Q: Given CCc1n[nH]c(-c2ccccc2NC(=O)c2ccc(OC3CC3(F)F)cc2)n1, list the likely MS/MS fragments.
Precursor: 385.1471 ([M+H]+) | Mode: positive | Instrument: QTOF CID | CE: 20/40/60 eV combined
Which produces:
Tall (30-100%): 121.029 [C7H5O2+] 197.042 [C10H7F2O2+]
Medium (5-30%): 77.021 [C3H3F2+] 385.148 [C20H19F2N4O2+]
Short (0-5%): 93.034 367.137 [C20H17F2N4O+]
Collision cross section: 195.1
